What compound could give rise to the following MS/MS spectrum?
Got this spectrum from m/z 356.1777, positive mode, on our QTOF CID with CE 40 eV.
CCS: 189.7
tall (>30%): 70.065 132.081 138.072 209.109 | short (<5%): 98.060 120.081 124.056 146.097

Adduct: [M+H]+
Formula: C20H22FN3O2
Smiles: CC(C(=O)N1CCc2ccccc21)N(C)CC(=O)Nc1cccc(F)c1
